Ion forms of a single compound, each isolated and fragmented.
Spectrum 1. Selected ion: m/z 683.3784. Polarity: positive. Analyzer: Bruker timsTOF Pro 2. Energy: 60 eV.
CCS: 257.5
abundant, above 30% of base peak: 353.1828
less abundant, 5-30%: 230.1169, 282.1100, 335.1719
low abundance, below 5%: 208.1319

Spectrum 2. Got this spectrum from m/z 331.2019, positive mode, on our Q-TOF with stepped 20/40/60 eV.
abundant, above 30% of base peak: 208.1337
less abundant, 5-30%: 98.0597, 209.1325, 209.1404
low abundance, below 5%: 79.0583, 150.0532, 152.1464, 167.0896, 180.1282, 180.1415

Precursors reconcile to 330.1946 from 683.3784 as [2M+Na]+; 330.1946 from 331.2019 as [M+H]+.
Q: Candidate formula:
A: C19H26N2O3
Q: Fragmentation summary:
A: from the [2M+Na]+ precursor, 353.1828 C19H26N2NaO3+, 282.1100 C15H17NNaO3+, 230.1169 C14H16NO2+
Q: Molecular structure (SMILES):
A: Cc1ccc(O)c(NC(=O)C2CCCCC2C(=O)N2CCCC2)c1
